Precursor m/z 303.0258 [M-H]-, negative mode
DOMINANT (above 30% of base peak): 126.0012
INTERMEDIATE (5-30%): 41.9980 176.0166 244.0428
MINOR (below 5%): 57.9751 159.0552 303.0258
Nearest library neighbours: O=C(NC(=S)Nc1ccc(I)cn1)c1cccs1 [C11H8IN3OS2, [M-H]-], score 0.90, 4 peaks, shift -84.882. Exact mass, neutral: 304.0340. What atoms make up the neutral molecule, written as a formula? C14H12N2O2S2. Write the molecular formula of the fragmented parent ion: C14H11N2O2S2-. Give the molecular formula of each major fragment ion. 176.0166 C9H6NOS-, 126.0012 C5H4NOS-, 57.9751 CNS-, 41.9980 CNO-. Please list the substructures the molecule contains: amide; ketone; aniline nitrogen; benzene ring; thiophene. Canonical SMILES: CC(=O)c1cccc(NC(=S)NC(=O)c2cccs2)c1. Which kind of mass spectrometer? Orbitrap ID-X. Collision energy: NCE 15.
